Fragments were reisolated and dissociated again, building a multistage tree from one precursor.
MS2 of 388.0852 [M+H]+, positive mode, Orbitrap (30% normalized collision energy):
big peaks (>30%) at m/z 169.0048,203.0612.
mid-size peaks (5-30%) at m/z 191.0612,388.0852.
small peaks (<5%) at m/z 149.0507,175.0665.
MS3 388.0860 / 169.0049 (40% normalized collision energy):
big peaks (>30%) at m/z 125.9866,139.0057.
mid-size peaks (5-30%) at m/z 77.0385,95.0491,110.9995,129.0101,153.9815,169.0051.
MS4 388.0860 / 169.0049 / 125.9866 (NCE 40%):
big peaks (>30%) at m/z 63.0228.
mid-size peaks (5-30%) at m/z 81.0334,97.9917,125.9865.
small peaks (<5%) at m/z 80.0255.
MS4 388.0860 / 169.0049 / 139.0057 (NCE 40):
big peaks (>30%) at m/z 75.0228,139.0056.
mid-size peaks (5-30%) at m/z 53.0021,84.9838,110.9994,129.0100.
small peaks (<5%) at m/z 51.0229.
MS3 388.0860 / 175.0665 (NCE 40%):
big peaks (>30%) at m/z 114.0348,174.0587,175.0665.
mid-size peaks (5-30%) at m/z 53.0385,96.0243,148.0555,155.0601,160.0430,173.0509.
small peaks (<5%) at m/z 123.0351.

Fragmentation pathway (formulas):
C19H16ClFN3O3+, minus C11H10FN3O gives C8H6ClO2+, minus C2H3O gives C6H3ClO+
C19H16ClFN3O3+, minus C9H8ClNO3 gives C10H8FN2+
Q: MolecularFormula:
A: C19H15ClFN3O3
Q: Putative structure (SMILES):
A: COc1ccc(Cl)cc1C(=O)N1CCc2nc3ccc(F)cn3c(=O)c2C1
